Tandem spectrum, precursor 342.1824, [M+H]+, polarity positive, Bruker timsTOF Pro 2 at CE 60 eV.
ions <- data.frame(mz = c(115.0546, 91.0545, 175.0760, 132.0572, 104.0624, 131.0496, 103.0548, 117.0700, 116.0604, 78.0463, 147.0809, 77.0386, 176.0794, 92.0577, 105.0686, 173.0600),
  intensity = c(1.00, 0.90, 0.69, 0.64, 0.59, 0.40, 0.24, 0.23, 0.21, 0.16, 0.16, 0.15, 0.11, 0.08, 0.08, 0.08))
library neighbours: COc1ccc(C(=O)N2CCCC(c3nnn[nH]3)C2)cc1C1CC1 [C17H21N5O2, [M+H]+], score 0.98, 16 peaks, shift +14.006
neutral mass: 341.1739
candidate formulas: C12H29ClN5O2P (+1.1 ppm), C19H23N3O3 (+3.5 ppm), C14H29FNO5P (-4.7 ppm), C14H29F2N3S2 (-5.8 ppm), C14H32ClN3S2 (+7.3 ppm); 41 CHNOPSFCl formulas within 10 ppm
formula: C19H23N3O3
fragments: 175.0760 C11H11O2+; 132.0572 C7H6N3+; 131.0496 C9H7O+; 117.0700 C9H9+; 115.0546 C9H7+; 104.0624 C8H8+; 103.0548 C8H7+; 91.0545 C7H7+
smiles: COc1ccc(C(=O)N2CCCC(c3nc(C)no3)C2)cc1C1CC1
name: 1-(3-cyclopropyl-4-methoxybenzoyl)-3-(3-methyl-1,2,4-oxadiazol-5-yl)piperidine
